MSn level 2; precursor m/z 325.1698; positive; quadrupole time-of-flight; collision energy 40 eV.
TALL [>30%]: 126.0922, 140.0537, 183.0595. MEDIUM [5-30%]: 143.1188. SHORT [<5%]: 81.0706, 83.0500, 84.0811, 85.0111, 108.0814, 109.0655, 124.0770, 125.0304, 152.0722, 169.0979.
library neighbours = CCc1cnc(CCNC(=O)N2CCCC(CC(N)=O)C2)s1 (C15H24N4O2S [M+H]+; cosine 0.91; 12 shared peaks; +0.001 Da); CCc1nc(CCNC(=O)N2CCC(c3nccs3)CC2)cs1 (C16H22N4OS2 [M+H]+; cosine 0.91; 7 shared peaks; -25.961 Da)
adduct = [M+H]+
neutral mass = 324.1620
candidate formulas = C16H30Cl2O2 (+0.7 ppm), C15H24N4O2S (+1.6 ppm), C16H25N2O3P (+6.9 ppm), C15H21FN4O3 (+8.5 ppm); 33 CHNOPSFCl formulas within 10 ppm
formula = C15H24N4O2S
fragments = 183.0595 C8H11N2OS+; 140.0537 C7H10NS+; 126.0922 C7H12NO+
smiles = CCc1nc(CCNC(=O)N2CCCC(CC(N)=O)C2)cs1
name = 3-(carbamoylmethyl)-N-[2-(2-ethyl-1,3-thiazol-4-yl)ethyl]piperidine-1-carboxamide
